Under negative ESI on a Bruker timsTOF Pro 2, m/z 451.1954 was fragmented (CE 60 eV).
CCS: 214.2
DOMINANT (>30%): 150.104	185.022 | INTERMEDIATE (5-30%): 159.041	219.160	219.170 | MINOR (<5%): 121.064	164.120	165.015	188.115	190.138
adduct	[M+HCOO]-
neutral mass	406.1980
fragments	219.160 C12H19N4-; 185.022 C9H4F3O-; 159.041 C8H6F3-; 150.104 C8H12N3-
formula	C21H25F3N4O
rdbe	10
name	1-{4-[6-methyl-2-(propan-2-yl)pyrimidin-4-yl]piperazin-1-yl}-2-[3-(trifluoromethyl)phenyl]ethan-1-one
smiles	Cc1cc(N2CCN(C(=O)Cc3cccc(C(F)(F)F)c3)CC2)nc(C(C)C)n1
